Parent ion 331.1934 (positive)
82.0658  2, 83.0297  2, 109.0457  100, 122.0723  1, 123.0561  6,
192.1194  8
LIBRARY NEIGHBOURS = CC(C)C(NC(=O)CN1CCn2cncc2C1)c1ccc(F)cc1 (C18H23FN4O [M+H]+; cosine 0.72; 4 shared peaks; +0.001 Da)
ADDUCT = [M+H]+
CANDIDATE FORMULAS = C20H27ClN2 (-0.5 ppm), C17H30O4S (-1.1 ppm), C18H23FN4O (+1.6 ppm), C13H23F5N4 (+5.6 ppm); 30 CHNOPSFCl formulas within 10 ppm
FORMULA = C18H23FN4O
DIAGNOSTIC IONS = 109.0457 = fluorobenzyl
SMILES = c1(F)ccc(CN2CCC(NC(=O)c3cc(CC)n[nH]3)CC2)cc1
INSTRUMENT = Bruker timsTOF Pro 2
COLLISION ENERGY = 40 eV
CCS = 181.5
